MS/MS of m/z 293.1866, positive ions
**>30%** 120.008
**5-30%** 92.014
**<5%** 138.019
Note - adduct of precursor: [M+H]+
Anyone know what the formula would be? C16H24N2O3
Best-matching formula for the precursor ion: C16H25N2O3+
Deduced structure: C(C)(C)C1CN(C(=O)c2c[nH]c(C(=O)OC)c2)C1C(C)C
Instrument: Bruker timsTOF Pro 2
Energy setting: 60 eV
Collision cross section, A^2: 173.8
